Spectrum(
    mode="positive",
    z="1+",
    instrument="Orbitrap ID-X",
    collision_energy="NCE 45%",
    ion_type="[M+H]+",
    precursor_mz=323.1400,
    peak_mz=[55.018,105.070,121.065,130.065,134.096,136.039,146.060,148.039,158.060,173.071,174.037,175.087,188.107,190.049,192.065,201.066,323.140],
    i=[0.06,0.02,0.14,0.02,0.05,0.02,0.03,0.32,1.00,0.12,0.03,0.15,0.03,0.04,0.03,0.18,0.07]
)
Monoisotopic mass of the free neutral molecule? 322.1317
Looking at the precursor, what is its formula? C19H19N2O3+
Main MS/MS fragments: 201.066 C11H9N2O2+; 158.060 C10H8NO+; 148.039 C8H6NO2+
The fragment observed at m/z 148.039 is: C8H6NO2+
Neutral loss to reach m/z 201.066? C8H10O
Write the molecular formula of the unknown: C19H18N2O3
How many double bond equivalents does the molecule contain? 12
Which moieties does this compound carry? amide, methoxy, benzene ring, pyridine, furan
Top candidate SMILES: COc1ccccc1CC(=O)NCc1ccc(-c2ccco2)nc1
